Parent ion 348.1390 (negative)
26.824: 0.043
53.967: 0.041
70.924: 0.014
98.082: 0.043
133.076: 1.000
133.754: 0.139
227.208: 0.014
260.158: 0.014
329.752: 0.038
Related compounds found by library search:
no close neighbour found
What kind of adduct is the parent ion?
[M-H]-
Candidate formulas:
C17H23N3O3S (+0.8 ppm), C25H19NO (-1.1 ppm), C14H27ClF3NOS (+2.5 ppm), C11H25F2N3O5S (-5.8 ppm); 60 CHNOPSFCl formulas within 10 ppm
Deduce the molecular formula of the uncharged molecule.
C17H23N3O3S
Functional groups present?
sulfonamide; benzene ring; pyrazole
Can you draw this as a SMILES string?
Cc1nn(C)cc1C(C)NS(=O)(=O)CCc1ccc2c(c1)CCO2
Instrument:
Bruker timsTOF Pro 2
CE:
20/40/60 eV combined
CCS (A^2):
190.4
